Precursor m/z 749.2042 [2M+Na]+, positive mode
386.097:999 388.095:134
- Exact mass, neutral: 363.1075
- Which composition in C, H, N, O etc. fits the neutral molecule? C17H21N3O2S2
- Annotate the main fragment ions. 386.097 C17H21N3NaO2S2+
- Hydrogen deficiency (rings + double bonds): 9
- Instrument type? Bruker timsTOF Pro 2
- Collision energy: 20/40/60 eV combined
- Collision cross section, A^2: 260.6
